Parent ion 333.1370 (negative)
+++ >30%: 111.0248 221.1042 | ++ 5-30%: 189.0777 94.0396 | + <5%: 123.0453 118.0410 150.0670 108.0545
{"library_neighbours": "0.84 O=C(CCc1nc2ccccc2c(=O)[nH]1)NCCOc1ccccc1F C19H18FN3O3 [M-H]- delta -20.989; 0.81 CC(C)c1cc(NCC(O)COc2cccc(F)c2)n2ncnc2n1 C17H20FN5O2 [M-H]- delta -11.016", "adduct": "[M-H]-", "formula": "C16H19FN4O3", "precursor_ion": "C16H18FN4O3-", "smiles": "COC1CC(c2ncn[nH]2)N(C(=O)CCOc2ccc(F)cc2)C1", "instrument": "Bruker timsTOF Pro 2", "collision_energy": "stepped 20/40/60 eV", "ccs": "255.1"}
